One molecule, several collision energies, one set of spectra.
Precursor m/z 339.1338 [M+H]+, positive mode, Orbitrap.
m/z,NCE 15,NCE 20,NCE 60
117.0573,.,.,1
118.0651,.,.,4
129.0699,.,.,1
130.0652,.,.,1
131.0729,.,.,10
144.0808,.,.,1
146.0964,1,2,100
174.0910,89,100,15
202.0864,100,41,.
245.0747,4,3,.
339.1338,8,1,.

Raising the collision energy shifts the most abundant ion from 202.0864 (C12H12NO2+) to 146.0964 (C10H12N+).
Formula: C19H18N2O4
Name: N-(2H-1,3-BENZODIOXOL-5-YL)-2-(3,3-DIMETHYL-2-OXO-2,3-DIHYDRO-1H-INDOL-1-YL)ACETAMIDE
Smiles: CC1(C)C(=O)N(CC(=O)Nc2ccc3c(c2)OCO3)c2ccccc21
